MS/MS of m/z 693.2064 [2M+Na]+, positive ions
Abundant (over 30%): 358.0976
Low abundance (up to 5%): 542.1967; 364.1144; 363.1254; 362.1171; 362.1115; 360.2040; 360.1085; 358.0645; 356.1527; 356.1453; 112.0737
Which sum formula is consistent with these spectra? C16H15F2N3O3. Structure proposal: O=C(OCCN1CCCC1=O)c1cnn(-c2ccc(F)cc2F)c1. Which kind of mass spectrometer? Bruker timsTOF Pro 2. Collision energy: 40 eV. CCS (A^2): 252.8.
